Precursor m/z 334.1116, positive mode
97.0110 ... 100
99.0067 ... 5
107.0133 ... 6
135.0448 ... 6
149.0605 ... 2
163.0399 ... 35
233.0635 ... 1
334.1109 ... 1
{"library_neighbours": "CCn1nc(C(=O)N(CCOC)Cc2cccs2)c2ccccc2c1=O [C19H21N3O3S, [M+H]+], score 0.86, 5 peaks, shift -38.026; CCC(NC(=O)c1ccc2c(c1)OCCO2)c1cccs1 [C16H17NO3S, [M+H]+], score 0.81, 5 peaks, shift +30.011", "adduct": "[M+H]+", "neutral_mass": "333.1035", "candidate_formulas": "C17H19NO4S (+2.5 ppm), C12H26Cl2NO3P (+4.8 ppm), C11H19ClF3N3O3 (-7.1 ppm); 68 CHNOPSFCl formulas within 10 ppm", "formula": "C17H19NO4S", "fragments": "163.0399 C9H7O3+, 107.0133 C6H3O2+, 97.0110 C5H5S+", "smiles": "COCCN(Cc1cccs1)C(=O)c1ccc2c(c1)OCCO2", "name": "N-(2-methoxyethyl)-N-[(thiophen-2-yl)methyl]-2,3-dihydro-1,4-benzodioxine-6-carboxamide", "instrument": "Bruker timsTOF Pro 2", "collision_energy": "stepped 20/40/60 eV", "ccs": "173.8"}
